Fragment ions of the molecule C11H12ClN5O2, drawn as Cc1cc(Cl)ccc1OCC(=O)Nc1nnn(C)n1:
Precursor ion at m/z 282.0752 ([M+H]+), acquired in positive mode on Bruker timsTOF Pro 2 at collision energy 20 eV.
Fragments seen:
S, over 30%: 140.057 [C4H6N5O+] 141.065 155.027 [C8H8ClO+]
M, 5 to 30%: 99.055 100.062 [C2H6N5+] 112.062 [C3H6N5+] 236.059 254.080 [C10H13ClN5O+] 264.064 [C11H11ClN5O+] 282.076 [C11H13ClN5O2+]
W, up to 5%: 84.055 125.016 [C7H6Cl+] 142.019 194.037
CCS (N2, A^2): 165.8
